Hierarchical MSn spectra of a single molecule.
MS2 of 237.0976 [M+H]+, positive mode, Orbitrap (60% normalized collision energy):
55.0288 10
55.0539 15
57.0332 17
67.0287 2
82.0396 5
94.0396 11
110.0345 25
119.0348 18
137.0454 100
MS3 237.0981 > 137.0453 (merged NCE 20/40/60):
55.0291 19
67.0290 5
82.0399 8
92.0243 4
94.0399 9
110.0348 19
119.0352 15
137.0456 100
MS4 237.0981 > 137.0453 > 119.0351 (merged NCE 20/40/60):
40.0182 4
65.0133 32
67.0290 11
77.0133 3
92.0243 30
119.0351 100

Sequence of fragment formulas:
C10H13N4O3+ -(C5H8O2)-> C5H5N4O+ -(H2O)-> C5H3N4+
Formula: C10H12N4O3
Smiles: O=c1nc[nH]c2c1ncn2C1CCC(CO)O1
Name: didanosine
